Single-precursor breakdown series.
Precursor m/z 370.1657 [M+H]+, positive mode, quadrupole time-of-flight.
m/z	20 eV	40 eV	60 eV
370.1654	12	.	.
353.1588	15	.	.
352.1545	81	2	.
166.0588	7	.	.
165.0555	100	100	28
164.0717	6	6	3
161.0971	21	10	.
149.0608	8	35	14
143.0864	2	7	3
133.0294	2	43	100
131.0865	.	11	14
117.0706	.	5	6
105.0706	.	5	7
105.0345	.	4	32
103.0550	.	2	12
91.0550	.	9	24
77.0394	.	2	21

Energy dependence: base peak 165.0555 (C9H9O3+) at low CE -> 133.0294 (C8H5O2+) at high CE.
Question: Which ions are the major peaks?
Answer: 352.1545 C21H22NO4+; 165.0555 C9H9O3+; 161.0971 C11H13O+; 149.0608 C9H9O2+; 133.0294 C8H5O2+; 131.0865 C10H11+; 105.0345 C7H5O+; 103.0550 C8H7+
Question: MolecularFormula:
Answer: C21H23NO5
Question: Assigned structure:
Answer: COc1ccc(CNC(=O)C2(c3ccccc3)CCOCC2)cc1C(=O)O
